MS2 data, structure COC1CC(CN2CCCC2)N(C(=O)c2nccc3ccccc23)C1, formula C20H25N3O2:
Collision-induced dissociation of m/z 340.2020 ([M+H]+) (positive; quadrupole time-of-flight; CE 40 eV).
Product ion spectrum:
269.129 999 C16H17N2O2+
128.050 657 C9H6N+
197.072 60 C12H9N2O+
156.045 58 C10H6NO+
146.061 49
185.072 45 C11H9N2O+
136.113 44 C9H14N+
211.087 43 C13H11N2O+
237.103 36 C15H13N2O+
170.061 24 C11H8NO+
